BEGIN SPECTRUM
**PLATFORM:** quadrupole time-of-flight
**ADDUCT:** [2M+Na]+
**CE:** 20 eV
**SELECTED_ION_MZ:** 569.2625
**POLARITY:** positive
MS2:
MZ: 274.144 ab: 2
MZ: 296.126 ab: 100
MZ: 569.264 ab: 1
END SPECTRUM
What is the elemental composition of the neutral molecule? C16H19NO3
Which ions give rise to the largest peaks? 296.126 C16H19NNaO3+
